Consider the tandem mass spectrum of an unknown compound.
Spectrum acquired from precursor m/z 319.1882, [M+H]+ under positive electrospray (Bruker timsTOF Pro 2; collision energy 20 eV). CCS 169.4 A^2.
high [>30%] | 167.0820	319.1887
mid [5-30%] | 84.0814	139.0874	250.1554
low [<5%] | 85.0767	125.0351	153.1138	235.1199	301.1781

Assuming [M+H]+, subtracting the adduct gives 319.1882 - 1.0073 = 318.1809 Da for the neutral.
Even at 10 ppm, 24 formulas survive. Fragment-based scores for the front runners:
C15H22N6O2 +1.6 ppm, 100%
C12H23FN6O3 -2.0 ppm, 100%
C12H26N6O2S -9.0 ppm, 97%
Candidate C15H22N6O2 preferred (+1.6 ppm, RDBE 8); candidates such as C12H23FN6O3 achieve the same coverage only with more heteroatom kinds.
Peak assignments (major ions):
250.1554 C13H20N3O2+, loss of C2H3N3
167.0820 C8H11N2O2+, loss of C7H12N4
139.0874 C7H11N2O+, loss of C8H12N4O
84.0814 C5H10N+, loss of C10H13N5O2; tetrahydropyridinium (piperidine type)
Cleaved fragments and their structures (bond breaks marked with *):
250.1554 *C1CCCN(C(=O)CCc2nc(CCC)no2)C1
167.0820 *C(=O)CCc1nc(CCC)no1
139.0874 *CCc1nc(CCC)no1
84.0814 *C1CCCN(*)C1
Everything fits CCCc1noc(CCC(=O)N2CCCC(n3cncn3)C2)n1, a C15H22N6O2 molecule.
